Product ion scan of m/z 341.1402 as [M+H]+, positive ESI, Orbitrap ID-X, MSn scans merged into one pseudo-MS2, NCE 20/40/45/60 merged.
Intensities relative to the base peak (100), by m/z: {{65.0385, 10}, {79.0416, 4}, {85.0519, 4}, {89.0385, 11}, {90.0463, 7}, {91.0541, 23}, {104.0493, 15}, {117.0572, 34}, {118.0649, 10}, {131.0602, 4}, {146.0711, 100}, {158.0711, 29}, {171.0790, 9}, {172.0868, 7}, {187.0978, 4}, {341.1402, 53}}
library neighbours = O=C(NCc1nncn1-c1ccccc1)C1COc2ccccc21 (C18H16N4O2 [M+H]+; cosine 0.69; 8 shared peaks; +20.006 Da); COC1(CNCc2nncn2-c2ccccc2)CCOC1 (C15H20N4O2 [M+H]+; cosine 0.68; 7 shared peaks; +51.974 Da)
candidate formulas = C18H17FN4O2 (-1.9 ppm), C14H26Cl2N2O3 (+2.6 ppm), C11H22F5N2O2P (-2.9 ppm), C19H21N2O2P (-3.4 ppm), C13H20N6O3S (+3.4 ppm); 31 CHNOPSFCl formulas within 5 ppm
formula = C18H17FN4O2
fragments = 171.0790 C10H9N3+, 158.0711 C9H8N3+, 146.0711 C8H8N3+, 118.0649 C8H8N+, 104.0493 C7H6N+, 91.0541 C7H7+, 89.0385 C7H5+, 65.0385 C5H5+
smiles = O=C(COc1ccc(F)cc1)NCCn1cc(-c2ccncc2)cn1
